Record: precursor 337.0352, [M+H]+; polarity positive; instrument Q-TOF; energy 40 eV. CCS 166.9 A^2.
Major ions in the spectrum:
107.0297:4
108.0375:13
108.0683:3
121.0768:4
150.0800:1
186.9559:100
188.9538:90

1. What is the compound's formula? C15H14BrFN2O
2. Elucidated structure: CC(=O)Nc1cccc(NCc2ccc(F)cc2Br)c1
